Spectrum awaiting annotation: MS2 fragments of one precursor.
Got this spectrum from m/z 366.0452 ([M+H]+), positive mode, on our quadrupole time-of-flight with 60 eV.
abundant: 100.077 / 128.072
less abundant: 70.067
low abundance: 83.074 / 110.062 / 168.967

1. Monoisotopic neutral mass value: 365.0375
2. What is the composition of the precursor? C15H17BrN3O3+
3. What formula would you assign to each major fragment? 128.072 C6H10NO2+; 100.077 C5H10NO+; 70.067 C4H8N+
4. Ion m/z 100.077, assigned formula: C5H10NO+
5. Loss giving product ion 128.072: C9H7BrN2O
6. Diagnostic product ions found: 70.067 = pyrrolinium (proline/pyrrolidine immonium)
7. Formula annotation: C15H16BrN3O3
8. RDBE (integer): 9
9. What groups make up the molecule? carboxylic acid; tertiary amine; benzene ring; pyrrolidine; aryl bromide
10. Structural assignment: O=C(O)C1CCCN1Cc1nc(Cc2cccc(Br)c2)no1
